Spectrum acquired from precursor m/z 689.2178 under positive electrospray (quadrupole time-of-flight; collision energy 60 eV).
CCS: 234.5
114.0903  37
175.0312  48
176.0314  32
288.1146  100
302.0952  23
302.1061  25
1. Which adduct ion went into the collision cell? [2M+H]+
2. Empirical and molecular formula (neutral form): C17H17ClN4O2
3. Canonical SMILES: O=C1CC(C(=O)N2CCCc3n[nH]cc32)CN1c1ccccc1Cl
